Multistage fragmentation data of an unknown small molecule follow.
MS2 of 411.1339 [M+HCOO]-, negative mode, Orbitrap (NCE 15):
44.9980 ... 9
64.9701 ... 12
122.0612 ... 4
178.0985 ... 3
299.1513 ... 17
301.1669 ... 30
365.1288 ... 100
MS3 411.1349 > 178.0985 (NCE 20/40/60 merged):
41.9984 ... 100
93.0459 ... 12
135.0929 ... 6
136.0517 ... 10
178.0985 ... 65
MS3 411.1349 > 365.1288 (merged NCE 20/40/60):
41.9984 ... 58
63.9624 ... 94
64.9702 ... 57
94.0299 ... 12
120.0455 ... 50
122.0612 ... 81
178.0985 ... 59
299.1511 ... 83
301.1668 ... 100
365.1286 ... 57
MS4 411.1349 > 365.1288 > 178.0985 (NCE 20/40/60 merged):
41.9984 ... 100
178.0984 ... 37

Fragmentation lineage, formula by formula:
C17H23N4O6S- -(C8H11NO5S)-> C9H12N3O-
C17H23N4O6S- -(CH2O2)-> C16H21N4O4S- -(C7H9NO3S)-> C9H12N3O-
FORMULA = C16H22N4O4S
SMILES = c1cc(C(=O)N2CC3(C2)C(C(N)=O)CCS3(=O)=O)cnc1NC(C)C
